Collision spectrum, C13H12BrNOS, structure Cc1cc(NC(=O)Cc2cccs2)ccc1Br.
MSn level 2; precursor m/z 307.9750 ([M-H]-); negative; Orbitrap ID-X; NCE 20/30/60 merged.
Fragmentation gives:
major [above 30% of base peak]:
97.011 [C5H5S-],307.975 [C13H11BrNOS-]
moderate [5-30%]:
78.919 [Br-],96.004 [C5H4S-],122.991 [C6H3OS-],183.976 [C7H7BrN-]
minor [below 5%]:
94.996 [C5H3S-],209.956 [C8H5BrNO-]
